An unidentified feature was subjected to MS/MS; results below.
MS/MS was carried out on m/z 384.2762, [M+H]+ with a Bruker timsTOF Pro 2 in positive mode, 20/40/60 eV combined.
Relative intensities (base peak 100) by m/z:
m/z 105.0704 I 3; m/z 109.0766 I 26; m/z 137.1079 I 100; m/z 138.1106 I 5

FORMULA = C22H33N5O
SMILES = CCn1nc(C)c(CNCc2cccc(CN3CCCC(C(N)=O)C3)c2)c1C
NAME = 1-{[3-({[(1-ethyl-3,5-dimethyl-1H-pyrazol-4-yl)methyl]amino}methyl)phenyl]methyl}piperidine-3-carboxamide
